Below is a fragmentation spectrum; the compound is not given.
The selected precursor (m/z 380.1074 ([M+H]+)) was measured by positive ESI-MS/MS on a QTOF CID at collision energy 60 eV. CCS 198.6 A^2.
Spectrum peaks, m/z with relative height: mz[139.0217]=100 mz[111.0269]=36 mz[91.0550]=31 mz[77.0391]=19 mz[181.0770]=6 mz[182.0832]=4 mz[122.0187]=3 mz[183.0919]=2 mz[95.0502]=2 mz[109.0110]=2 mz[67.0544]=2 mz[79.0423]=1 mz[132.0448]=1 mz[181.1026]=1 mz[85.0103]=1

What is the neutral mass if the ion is [M+H]+? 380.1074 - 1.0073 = 379.1001 Da.
Taking C20H17N3O3S from the 136 candidates at 10 ppm (+2.8 ppm error, RDBE 14).
Peak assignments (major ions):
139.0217 C7H7OS+, loss of C13H11N3O2
111.0269 C6H7S+, loss of C14H11N3O3
91.0550 C7H7+, loss of C13H11N3O3S; benzyl/tropylium
77.0391 C6H5+, loss of C14H13N3O3S; phenyl
Substructure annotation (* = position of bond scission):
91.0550 *c1ccc(C)cc1
Match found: C20H17N3O3S / Cc1ccc(S(=O)(=O)c2ccc(Cn3nc4ccccn4c3=O)cc2)cc1
